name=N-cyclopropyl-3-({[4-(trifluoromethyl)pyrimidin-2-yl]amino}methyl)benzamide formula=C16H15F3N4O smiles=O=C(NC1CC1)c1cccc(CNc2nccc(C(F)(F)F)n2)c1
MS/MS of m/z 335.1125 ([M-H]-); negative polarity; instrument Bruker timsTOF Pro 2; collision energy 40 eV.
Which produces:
strong (>30%): 162.029 [C5H3F3N3-]
medium (5-30%): 92.025 [C4H2N3-]
weak (<5%): 232.069 [C12H8F2N3-]
Collision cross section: 178.1
